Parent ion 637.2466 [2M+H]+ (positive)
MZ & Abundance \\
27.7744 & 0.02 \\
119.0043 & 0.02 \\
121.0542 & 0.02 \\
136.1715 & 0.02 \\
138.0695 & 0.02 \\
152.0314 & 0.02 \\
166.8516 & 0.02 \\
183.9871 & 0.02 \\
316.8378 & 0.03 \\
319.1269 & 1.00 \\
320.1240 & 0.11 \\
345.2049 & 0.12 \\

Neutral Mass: 318.1191
Formula: C14H17F3N2O3
Precursor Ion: C28H35F6N4O6+
Fragments: 319.1269 C14H18F3N2O3+
Smiles: c1[nH]c(=O)cc(C)c1C(=O)N1CCC(CO)(C(F)(F)F)CC1
Name: 5-[4-(hydroxymethyl)-4-(trifluoromethyl)piperidine-1-carbonyl]-4-methyl-1,2-dihydropyridin-2-one
Instrument: Bruker timsTOF Pro 2
Collision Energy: 20/40/60 eV combined
Ccs: 242.9
